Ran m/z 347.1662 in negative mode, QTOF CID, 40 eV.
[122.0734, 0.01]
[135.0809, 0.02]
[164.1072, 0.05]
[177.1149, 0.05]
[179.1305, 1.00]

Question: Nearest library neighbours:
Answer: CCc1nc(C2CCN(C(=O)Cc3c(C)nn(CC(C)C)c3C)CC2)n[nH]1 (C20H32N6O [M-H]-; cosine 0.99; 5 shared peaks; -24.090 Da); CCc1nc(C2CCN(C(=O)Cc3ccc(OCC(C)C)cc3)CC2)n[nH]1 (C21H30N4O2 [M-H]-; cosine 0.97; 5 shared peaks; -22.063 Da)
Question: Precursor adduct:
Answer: [M-H]-
Question: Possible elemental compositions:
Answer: C16H24N6OS (+0.7 ppm), C10H26F2N6O3S (-5.9 ppm), C8H20F4N10O (-6.6 ppm), C18H22F2N4O (-7.7 ppm), C16H29FN2OS2 (+8.5 ppm); 49 CHNOPSFCl formulas within 10 ppm
Question: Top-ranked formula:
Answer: C16H24N6OS
Question: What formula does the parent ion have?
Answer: C16H23N6OS-
Question: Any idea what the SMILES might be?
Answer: CCc1nc(C2CCN(C(=O)Nc3ncc(C(C)C)s3)CC2)n[nH]1
